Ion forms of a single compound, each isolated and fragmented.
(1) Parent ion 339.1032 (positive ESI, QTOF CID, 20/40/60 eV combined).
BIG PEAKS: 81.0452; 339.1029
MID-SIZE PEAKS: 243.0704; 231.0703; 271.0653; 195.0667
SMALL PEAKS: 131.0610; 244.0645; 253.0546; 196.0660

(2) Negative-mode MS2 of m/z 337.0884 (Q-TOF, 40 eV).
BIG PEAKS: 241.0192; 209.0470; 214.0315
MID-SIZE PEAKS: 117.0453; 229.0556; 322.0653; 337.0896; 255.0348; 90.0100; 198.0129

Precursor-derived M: 338.0959 from 339.1032 as [M+H]+; 338.0957 from 337.0884 as [M-H]-.
Formula: C16H14N6OS
Fragments: from the [M+H]+ precursor, 271.0653 C13H11N4OS+; 243.0704 C12H11N4S+; 231.0703 C11H11N4S+; 195.0667 C11H7N4+; 81.0452 C4H5N2+
Smiles: CSc1nn(-c2ccccc2)c(NC(=O)Cn2cccn2)c1C#N
